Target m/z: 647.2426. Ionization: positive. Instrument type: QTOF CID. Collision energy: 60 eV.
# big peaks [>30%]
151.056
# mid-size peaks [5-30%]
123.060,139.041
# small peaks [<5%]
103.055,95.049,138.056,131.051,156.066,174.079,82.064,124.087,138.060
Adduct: [2M+H]+
Formula: C16H18FNO5
Smiles: O=C(NC1CCOc2c(F)cccc21)C1=CC(O)C(O)C(O)C1
Name: (3R,4S,5R)-N-(8-fluoro-3,4-dihydro-2H-1-benzopyran-4-yl)-3,4,5-trihydroxycyclohex-1-ene-1-carboxamide
